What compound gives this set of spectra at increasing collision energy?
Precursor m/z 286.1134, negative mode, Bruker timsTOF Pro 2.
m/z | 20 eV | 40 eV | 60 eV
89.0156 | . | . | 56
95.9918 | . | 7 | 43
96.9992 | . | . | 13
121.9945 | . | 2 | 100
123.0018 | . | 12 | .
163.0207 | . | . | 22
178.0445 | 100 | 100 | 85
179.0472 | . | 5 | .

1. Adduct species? [M-H]-
2. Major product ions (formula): 178.0445 C8H8N3S-, 163.0207 C7H5N3S-, 89.0156 C5HN2-
3. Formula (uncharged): C14H17N5S
4. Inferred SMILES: CCc1nc(NCc2[nH]nc(C)c2C)c2ccsc2n1
